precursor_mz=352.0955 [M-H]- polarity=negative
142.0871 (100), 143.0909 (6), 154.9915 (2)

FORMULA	C17H20ClNO5
FRAGMENTS	142.0871 C7H12NO2-
SMILES	O=C(O)C1CCC(C)N(C(=O)Cc2cc(Cl)c3c(c2)OCCO3)C1
INSTRUMENT	Bruker timsTOF Pro 2
COLLISION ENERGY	40 eV
CCS	188.5
